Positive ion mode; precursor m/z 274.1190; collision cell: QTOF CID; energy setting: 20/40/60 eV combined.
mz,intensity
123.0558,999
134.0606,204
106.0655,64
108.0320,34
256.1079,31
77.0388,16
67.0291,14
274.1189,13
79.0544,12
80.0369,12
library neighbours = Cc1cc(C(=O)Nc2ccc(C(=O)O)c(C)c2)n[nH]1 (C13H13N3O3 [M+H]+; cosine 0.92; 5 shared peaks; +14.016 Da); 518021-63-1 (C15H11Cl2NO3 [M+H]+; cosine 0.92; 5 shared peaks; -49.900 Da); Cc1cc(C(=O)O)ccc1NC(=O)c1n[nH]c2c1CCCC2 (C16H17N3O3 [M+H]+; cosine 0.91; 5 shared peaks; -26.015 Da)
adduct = [M+H]+
neutral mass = 273.1113
formula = C14H15N3O3
neutral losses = H2O (water) to 256.1079
smiles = CCc1cc(C(=O)Nc2ccc(C)c(C(=O)O)c2)n[nH]1
